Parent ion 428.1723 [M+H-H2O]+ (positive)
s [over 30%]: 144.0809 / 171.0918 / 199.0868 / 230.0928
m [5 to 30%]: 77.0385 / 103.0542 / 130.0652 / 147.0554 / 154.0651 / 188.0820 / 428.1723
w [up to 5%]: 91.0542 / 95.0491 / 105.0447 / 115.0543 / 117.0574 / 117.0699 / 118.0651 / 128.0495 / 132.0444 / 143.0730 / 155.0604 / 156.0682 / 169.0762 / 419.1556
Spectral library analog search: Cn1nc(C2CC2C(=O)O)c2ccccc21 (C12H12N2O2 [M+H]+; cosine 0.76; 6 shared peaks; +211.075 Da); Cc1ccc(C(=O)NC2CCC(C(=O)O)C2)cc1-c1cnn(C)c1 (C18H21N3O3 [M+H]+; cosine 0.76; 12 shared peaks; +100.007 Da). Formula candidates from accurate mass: C18H37Cl2N3OS2 (+0.2 ppm), C24H23N5O4 (+1.3 ppm), C11H28ClF4N9OS (-1.4 ppm); 90 CHNOPSFCl formulas within 5 ppm. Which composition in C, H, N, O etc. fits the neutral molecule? C24H23N5O4. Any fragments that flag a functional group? 77.0385 = phenyl. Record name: Fumiquinazoline a. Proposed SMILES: CC1NC2N(C1=O)c1ccccc1C2(O)CC1C(=O)NC(C)c2nc3ccccc3c(=O)n21. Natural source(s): Aspergillus fumigatus. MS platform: Orbitrap ID-X, MSn scans merged into one pseudo-MS2. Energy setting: NCE 20/30/40/60 merged.
